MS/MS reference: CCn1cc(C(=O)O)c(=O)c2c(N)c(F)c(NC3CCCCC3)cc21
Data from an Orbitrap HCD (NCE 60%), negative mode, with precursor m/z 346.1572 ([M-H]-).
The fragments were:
172.0399	23
191.0494	50
196.0520	21	C11H6N3O-
197.0588	85	C11H7N3O-
202.0406	28
210.0668	100	C12H8N3O-
230.0731	81	C12H9FN3O-
244.0885	37
